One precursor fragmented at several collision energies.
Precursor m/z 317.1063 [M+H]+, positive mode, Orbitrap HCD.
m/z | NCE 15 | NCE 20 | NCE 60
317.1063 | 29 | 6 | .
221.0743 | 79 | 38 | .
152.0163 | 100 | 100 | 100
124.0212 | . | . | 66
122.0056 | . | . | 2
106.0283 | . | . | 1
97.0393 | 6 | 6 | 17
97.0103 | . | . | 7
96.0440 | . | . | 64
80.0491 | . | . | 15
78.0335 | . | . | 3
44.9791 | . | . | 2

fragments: 221.0743 C11H13N2OS+, 152.0163 C7H6NOS+, 124.0212 C6H6NS+, 97.0393 C4H5N2O+, 96.0440 C5H6NO+, 80.0491 C5H6N+
formula: C15H16N4O2S
smiles: CSc1ncccc1C(=O)N1CCC(Oc2ncccn2)C1
